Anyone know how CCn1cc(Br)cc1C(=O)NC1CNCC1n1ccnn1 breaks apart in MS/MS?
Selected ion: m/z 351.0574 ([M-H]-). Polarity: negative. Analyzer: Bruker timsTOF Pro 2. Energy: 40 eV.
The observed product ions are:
143.9461;100.0|78.9197;28.3|150.0670;25.6|124.0882;20.8|295.0203;8.4|81.0476;3.1|351.0580;2.3
CCS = 173.1
